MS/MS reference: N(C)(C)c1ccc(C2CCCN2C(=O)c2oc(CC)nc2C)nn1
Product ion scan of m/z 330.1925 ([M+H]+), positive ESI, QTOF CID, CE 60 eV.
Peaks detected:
106.0656 [57%]
118.0529 [86%] C7H6N2+
131.0608 [72%] C8H7N2+
132.0686 [93%] C8H8N2+
133.0758 [79%] C8H9N2+
160.0877 [69%] C9H10N3+
161.0954 [100%]
176.1187 [57%] C10H14N3+
Collision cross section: 183.4
